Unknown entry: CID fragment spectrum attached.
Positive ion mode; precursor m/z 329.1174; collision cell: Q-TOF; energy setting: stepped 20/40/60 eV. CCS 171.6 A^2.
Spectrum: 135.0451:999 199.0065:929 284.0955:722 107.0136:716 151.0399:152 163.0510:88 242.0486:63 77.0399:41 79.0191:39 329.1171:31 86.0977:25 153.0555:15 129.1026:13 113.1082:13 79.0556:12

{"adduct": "[M+H]+", "formula": "C14H20N2O5S", "smiles": "C(CC)CN(CC(N)=O)S(=O)(=O)c1ccc2c(c1)OCCO2"}
